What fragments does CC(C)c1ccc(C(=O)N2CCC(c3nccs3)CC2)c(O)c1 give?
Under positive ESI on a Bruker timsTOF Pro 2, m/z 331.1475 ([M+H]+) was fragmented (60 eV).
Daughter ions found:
m/z (Th): 91.0552,119.0502,120.0578,148.0527,152.0539,163.0762,167.0647,169.0803
I: 24,34,76,91,47,100,17,27
ann: C7H7+,C8H7O+,C8H8O+,C9H8O2+,C8H10NS+,C10H11O2+,C8H11N2S+,C8H13N2S+
CCS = 182.5
